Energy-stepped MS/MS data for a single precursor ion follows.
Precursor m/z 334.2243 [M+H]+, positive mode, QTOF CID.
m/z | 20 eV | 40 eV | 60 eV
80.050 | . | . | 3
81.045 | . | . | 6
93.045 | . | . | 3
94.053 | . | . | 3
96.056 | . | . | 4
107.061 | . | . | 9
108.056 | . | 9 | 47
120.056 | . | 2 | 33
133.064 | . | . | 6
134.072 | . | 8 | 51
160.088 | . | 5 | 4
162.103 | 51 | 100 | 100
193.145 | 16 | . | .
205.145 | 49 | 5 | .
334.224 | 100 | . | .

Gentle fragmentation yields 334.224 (C17H28N5O2+) as the main ion, while stronger fragmentation makes 162.103 (C9H12N3+) the main ion.
{"fragments": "205.145 C11H17N4+; 193.145 C10H17N4+; 162.103 C9H12N3+; 134.072 C7H8N3+; 120.056 C6H6N3+; 108.056 C5H6N3+", "formula": "C17H27N5O2", "smiles": "O1CCN(C(=O)CCN(C)C2CCCN(c3cccnn3)C2)CC1"}
